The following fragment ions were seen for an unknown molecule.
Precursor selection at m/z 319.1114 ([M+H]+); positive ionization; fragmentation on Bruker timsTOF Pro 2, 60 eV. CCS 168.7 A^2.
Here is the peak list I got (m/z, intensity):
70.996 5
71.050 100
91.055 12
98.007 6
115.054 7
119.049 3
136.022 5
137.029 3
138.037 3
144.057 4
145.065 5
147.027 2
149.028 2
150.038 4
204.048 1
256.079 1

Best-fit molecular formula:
C16H18N2O3S
SMILES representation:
NC(=O)Cc1ccccc1OCc1csc(C2CCCO2)n1
